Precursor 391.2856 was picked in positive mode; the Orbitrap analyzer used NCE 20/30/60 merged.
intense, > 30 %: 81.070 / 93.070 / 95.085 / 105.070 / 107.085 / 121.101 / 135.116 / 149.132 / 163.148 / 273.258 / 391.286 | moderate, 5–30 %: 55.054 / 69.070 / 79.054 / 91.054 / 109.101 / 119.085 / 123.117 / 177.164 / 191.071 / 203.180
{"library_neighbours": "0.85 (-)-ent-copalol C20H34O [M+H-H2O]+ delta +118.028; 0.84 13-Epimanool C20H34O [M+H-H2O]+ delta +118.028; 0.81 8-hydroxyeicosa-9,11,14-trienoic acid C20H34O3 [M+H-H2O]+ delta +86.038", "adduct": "[M+H-H2O]+", "candidate_formulas": "C20H36F4N4 (+3.1 ppm), C24H40O5 (+3.2 ppm), C18H33FN10 (+3.7 ppm), C24H41ClN2O (-4.5 ppm); 15 CHNOPSFCl formulas within 5 ppm", "formula": "C24H40O5", "fragments": "149.132 C11H17+; 121.101 C9H13+; 107.085 C8H11+; 93.070 C7H9+; 81.070 C6H9+", "class": "Prenol lipids / Diterpenoids", "smiles": "C=C1CCC2C(C)(C)C(O)CCC2(C)C1CCC(C)CCOC(=O)CCC(=O)O"}
